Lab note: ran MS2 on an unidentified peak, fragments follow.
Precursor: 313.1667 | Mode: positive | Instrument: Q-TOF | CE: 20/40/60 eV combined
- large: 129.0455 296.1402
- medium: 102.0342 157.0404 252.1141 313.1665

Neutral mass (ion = [M+H]+): 313.1667 - 1.0073 = 312.1594 Da.
Tolerance 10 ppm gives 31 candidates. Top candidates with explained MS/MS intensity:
C10H20N10S +0.4 ppm, 88%
C17H20N4O2 +2.6 ppm, 100%
C10H17FN10O +7.5 ppm, 91%
In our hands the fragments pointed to C17H20N4O2: +2.6 ppm, RDBE 10.
Given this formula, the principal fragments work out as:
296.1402 C17H18N3O2+, loss of ammonia (H3N)
252.1141 C15H14N3O+, loss of C2H7NO
157.0404 C9H5N2O+, loss of C8H16N2O
129.0455 C8H5N2+, loss of C9H16N2O2
Matched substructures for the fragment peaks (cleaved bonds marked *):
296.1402 *C(=O)CCC1CCCN(C(=O)c2cnc3ccccc3n2)C1
252.1141 *CC1CCCN(C(=O)c2cnc3ccccc3n2)C1
157.0404 *C(=O)c1cnc2ccccc2n1
129.0455 *c1cnc2ccccc2n1
Which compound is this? 3-[1-(quinoxaline-2-carbonyl)piperidin-3-yl]propanamide, C17H20N4O2, SMILES NC(=O)CCC1CCCN(C(=O)c2cnc3ccccc3n2)C1.
